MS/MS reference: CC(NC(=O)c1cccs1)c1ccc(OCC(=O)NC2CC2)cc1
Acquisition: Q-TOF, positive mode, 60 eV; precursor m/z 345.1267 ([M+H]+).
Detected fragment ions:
mz_values: [70.068,77.040,84.080,91.055,93.069,117.069,121.065,129.103,134.037,144.080,145.101,151.056]
intensity_values: [7,24,9,100,26,3,4,8,3,3,12,2]
Collision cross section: 188.1
